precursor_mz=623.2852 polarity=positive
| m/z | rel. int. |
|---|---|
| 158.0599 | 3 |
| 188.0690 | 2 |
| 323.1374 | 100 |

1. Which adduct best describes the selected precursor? [2M+Na]+
2. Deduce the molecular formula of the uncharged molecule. C17H20N2O3
3. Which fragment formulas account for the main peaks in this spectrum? 323.1374 C17H20N2NaO3+
4. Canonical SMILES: c1ccc(C(OC)C(=O)NCc2c(C)cc(C)[nH]c2=O)cc1
5. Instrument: Bruker timsTOF Pro 2
6. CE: 40 eV
7. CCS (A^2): 246.9
